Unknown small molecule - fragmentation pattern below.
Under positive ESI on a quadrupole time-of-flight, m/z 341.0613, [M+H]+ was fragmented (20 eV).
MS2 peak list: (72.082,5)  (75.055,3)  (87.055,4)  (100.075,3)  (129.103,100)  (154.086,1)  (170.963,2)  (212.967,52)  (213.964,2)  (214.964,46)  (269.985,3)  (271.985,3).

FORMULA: C13H17BrN4O2
GROUPS: amide, urea, pyridine, aryl bromide
SMILES: Cc1nc(NC(=O)NCC(=O)NCC2CC2)ccc1Br
NAME: 2-{[(5-bromo-6-methylpyridin-2-yl)carbamoyl]amino}-N-(cyclopropylmethyl)acetamide
